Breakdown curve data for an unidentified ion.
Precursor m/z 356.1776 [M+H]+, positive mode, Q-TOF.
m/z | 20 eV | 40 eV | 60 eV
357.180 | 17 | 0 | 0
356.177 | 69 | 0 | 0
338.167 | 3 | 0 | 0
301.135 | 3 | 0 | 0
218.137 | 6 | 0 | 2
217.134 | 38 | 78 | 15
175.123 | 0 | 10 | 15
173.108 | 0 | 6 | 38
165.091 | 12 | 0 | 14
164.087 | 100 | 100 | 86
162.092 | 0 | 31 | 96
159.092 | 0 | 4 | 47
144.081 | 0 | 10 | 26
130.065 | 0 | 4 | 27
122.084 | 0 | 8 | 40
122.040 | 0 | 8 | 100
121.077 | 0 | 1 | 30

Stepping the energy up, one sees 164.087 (C10H11FN+) lose its lead to 122.040 (C7H5FN+).
Formula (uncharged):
C20H22FN3O2
What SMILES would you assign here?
CC(=O)N(C)c1cccc(NC2CCCN(c3ccccc3F)C2=O)c1
